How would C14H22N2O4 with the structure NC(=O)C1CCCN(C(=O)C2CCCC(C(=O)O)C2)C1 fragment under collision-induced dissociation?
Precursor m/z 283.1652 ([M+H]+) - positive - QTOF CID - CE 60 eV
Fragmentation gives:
81.070 100
84.081 56
79.054 45
112.076 17
100.076 7
77.039 5
CCS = 161.8
